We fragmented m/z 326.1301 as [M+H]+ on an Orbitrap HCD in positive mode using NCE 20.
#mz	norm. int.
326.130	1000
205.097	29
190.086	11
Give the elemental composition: C18H16FN3O2. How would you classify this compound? Phenol ethers / Anisoles. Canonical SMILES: COc1cc2c(cc1OC)-c1[nH]nc(Nc3cccc(F)c3)c1C2.
